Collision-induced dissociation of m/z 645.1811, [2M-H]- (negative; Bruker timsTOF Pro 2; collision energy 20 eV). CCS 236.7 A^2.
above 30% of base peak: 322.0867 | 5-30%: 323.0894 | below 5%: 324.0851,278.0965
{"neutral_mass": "323.0940", "formula": "C14H17N3O4S", "precursor_ion": "C28H33N6O8S2-", "rdbe": "8"}
